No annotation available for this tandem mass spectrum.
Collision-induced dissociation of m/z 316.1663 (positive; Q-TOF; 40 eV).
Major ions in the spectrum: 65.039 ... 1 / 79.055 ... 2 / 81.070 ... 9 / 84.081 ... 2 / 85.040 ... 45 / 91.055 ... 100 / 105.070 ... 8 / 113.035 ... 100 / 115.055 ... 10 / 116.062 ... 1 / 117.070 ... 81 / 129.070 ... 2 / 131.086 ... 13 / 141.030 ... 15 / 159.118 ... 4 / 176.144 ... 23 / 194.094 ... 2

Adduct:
[M+H]+
Molecule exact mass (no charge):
315.1583
What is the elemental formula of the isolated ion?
C17H22N3O3+
Peak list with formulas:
176.144 C12H18N+; 141.030 C5H5N2O3+; 131.086 C10H11+; 117.070 C9H9+; 115.055 C9H7+; 113.035 C4H5N2O2+; 91.055 C7H7+; 85.040 C3H5N2O+
Determine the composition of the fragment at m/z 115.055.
C9H7+
From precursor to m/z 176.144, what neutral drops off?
C5H4N2O3
Which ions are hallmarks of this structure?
91.055 = benzyl/tropylium
Proposed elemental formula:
C17H21N3O3
Ring/double-bond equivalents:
9
Which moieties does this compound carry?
amide; imide; urea; benzene ring; pyrrolidine
2D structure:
O=C1CNC(=O)N1CC(=O)N1CCCC1CCc1ccccc1
